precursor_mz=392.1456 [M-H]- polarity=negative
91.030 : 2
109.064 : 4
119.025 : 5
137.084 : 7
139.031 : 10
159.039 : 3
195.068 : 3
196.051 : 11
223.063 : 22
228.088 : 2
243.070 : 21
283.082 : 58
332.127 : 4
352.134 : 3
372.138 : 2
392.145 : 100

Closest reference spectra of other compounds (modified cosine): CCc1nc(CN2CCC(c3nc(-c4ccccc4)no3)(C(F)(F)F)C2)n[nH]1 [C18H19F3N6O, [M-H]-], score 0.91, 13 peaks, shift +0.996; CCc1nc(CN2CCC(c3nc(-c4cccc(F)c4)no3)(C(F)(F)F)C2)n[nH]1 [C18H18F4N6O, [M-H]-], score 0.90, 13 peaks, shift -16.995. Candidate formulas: C21H28ClNO2S (-0.1 ppm), C17H18F3N7O (+1.0 ppm), C16H28ClF4NOS (+3.2 ppm), C10H23F3N7O4P (+7.0 ppm), C11H25F2N5O6S (+8.9 ppm); 116 CHNOPSFCl formulas within 10 ppm. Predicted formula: C17H18F3N7O. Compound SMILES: CCc1nc(CN2CCC(c3nc(-c4ccncc4)no3)(C(F)(F)F)C2)n[nH]1. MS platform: Bruker timsTOF Pro 2. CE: 20/40/60 eV combined. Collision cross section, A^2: 183.3.
